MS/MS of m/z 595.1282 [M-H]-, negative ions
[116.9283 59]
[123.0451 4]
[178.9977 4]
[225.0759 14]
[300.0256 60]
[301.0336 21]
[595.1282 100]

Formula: C26H28O16
Class: Flavonoid glycosides
Smiles: O=c1c(OC2OC(CO)C(O)C(O)C2OC2OCC(O)(CO)C2O)c(-c2ccc(O)c(O)c2)oc2cc(O)cc(O)c12
Instrument: Orbitrap ID-X
Collision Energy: NCE 20
